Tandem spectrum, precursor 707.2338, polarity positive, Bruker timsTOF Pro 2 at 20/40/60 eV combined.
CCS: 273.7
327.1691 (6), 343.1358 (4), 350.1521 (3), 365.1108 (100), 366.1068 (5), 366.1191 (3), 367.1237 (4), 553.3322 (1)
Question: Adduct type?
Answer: [2M+Na]+
Question: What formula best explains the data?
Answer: C18H18N2O5
Question: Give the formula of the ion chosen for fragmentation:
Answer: C36H36N4NaO10+
Question: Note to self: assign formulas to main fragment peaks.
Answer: 365.1108 C18H18N2NaO5+
